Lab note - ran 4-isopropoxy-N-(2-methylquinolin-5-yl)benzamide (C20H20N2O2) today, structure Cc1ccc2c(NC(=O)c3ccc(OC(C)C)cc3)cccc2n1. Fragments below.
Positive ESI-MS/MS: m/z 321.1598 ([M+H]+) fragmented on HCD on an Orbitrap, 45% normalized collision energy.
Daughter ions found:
MEDIUM, 5-30%: [109.076 321.159 [C20H21N2O2+] 158.084 [C10H10N2+]]
LARGE, 30-100%: [279.113 [C17H15N2O2+] 121.028 [C7H5O2+] 185.096 160.075 [C10H10NO+] 159.091 [C10H11N2+]]
